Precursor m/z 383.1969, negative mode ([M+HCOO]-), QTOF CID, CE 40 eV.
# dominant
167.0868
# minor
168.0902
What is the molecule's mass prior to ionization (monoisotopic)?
338.1994
Formula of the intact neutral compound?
C21H26N2O2
Product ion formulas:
167.0868 C13H11-
Predicted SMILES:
C1CC(O)(C(C)NC(=O)Cc2ccc(-c3ccccc3)cc2)CCN1
